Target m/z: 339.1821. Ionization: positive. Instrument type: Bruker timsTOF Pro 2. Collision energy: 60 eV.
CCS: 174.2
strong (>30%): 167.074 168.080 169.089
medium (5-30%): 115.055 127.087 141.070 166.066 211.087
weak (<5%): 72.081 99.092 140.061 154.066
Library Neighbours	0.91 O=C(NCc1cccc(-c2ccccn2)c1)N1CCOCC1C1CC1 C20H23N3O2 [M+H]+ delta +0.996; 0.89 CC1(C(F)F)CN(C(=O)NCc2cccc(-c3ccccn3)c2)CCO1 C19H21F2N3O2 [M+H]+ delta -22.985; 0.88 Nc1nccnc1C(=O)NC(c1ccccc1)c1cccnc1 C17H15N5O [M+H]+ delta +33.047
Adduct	[M+H]+
Formula	C19H22N4O2
Fragments	211.087 C13H11N2O+, 169.089 C12H11N+, 168.080 C12H10N+, 167.074 C12H9N+, 166.066 C12H8N+, 127.087 C6H11N2O+, 72.081 C4H10N+
Rdbe	11
Groups	lactam, urea, benzene ring, pyridine, piperazine
Smiles	CCN1CCN(C(=O)NCc2cccc(-c3cccnc3)c2)CC1=O
